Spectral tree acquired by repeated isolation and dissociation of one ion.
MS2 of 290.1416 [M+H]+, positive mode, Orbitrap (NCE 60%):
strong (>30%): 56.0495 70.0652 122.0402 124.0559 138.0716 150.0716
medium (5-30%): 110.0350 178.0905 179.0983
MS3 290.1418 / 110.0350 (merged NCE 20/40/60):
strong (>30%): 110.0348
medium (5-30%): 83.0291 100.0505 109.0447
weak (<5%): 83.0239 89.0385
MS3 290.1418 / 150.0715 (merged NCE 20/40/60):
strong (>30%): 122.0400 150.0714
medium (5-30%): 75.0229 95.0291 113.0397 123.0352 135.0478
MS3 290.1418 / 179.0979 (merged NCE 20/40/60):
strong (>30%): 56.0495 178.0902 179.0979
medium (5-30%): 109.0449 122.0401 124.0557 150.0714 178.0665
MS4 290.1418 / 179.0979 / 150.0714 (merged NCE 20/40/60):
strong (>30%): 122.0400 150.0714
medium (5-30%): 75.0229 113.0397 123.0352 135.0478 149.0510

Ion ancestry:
C14H17FN5O+, minus C10H13FN2 gives C4H4N3O+
C14H17FN5O+, minus C5H8N4O gives C9H9FN+
C14H17FN5O+, minus C4H5N3O gives C10H12FN2+, minus CH3N gives C9H9FN+
Identify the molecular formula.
C14H16FN5O
Output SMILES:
O=C(Cn1cncn1)N1CCN(c2ccccc2F)CC1
